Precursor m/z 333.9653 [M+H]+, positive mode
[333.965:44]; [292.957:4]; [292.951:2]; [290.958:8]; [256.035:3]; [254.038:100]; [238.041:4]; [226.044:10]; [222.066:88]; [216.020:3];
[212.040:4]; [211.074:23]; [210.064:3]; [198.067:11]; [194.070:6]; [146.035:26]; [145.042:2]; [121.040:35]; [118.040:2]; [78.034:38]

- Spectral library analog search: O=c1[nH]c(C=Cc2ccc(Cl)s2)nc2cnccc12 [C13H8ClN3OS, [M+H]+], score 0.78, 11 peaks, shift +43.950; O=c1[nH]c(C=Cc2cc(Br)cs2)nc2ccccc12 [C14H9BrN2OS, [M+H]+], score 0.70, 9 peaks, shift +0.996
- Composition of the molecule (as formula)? C13H8BrN3OS
- Detected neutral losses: BrH (hydrogen bromide) to 254.038
- In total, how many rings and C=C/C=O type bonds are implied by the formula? 11
- Which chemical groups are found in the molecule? pyridine, thiophene, pyrimidine, aryl bromide
- Report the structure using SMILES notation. O=c1[nH]c(C=Cc2cc(Br)cs2)nc2cnccc12
- MS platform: Bruker timsTOF Pro 2
- Which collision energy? 40 eV
- Collision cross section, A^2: 173.6
